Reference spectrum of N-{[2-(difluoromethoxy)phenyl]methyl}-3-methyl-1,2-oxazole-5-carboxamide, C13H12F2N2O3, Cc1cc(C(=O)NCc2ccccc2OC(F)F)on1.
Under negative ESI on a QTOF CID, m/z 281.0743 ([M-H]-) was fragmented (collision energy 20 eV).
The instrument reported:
high (above 30% of base peak)	231.078; 125.036
mid (5-30%)	241.061; 198.037; 146.061; 132.045
low (below 5%)	241.070; 196.058; 172.039; 148.040; 146.066
CCS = 160.8
